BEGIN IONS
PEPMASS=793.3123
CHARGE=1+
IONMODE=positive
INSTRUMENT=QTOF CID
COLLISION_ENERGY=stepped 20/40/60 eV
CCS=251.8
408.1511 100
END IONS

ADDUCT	[2M+Na]+
FORMULA	C18H22F3N3O3
